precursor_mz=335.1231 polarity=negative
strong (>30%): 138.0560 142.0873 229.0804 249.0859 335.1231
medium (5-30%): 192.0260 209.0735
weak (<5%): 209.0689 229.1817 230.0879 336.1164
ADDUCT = [M-H]-
FORMULA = C14H19F3N2O4
SMILES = CC(CN(C(=O)C1CC(=O)N(CC(F)(F)F)C1)C1CC1)C(=O)O
INSTRUMENT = Bruker timsTOF Pro 2
COLLISION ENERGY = 20 eV
CCS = 181.5
